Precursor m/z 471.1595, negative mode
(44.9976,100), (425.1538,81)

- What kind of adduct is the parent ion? [M+HCOO]-
- What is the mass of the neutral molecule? 426.1613
- Formula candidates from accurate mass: C23H26N2O4S (-0.1 ppm), C16H23F5N6S (-2.8 ppm), C24H27FN2S2 (+3.1 ppm), C14H27ClN6O7 (-3.9 ppm), C20H25ClF2N4O2 (-5.0 ppm); 99 CHNOPSFCl formulas within 5 ppm
- Suggest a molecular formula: C23H26N2O4S
- Main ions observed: 425.1538 C23H25N2O4S-
- Functional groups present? amide, benzene ring, pyridine, thiophene
- Structure, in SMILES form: CCOc1cc(C(=O)NCc2cncc(-c3ccsc3)c2)cc(OCC)c1OCC
- MS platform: Orbitrap ID-X
- Which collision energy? NCE 20%
